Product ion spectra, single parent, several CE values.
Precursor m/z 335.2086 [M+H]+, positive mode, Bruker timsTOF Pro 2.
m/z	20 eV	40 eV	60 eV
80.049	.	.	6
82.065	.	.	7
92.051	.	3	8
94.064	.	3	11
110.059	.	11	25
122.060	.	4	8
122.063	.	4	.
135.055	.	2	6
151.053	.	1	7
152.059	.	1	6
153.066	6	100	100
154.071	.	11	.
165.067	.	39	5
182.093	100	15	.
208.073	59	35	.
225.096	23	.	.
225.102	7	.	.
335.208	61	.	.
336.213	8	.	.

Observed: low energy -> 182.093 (C8H12N3O2+) base peak; high energy -> 153.066 (C7H9N2O2+) base peak.
1. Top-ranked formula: C17H26N4O3
2. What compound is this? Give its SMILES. O=C(NC1CCCCCCC1)N1CCC(c2cc(=O)[nH]c(=O)[nH]2)C1
3. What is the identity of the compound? N-cyclooctyl-3-(2,6-dioxo-1,2,3,6-tetrahydropyrimidin-4-yl)pyrrolidine-1-carboxamide
